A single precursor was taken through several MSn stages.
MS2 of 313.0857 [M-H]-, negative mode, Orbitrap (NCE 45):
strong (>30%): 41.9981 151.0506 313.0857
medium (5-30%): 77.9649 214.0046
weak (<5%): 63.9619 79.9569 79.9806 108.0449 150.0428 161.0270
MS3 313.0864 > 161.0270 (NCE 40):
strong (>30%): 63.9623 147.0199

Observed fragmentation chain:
C13H17N2O5S- -(C7H8N2O2)-> C6H9O3S-
Molecular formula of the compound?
C13H18N2O5S
What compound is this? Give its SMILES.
Cn1cc(C(=O)NS(=O)(=O)CC2CCCCO2)ccc1=O
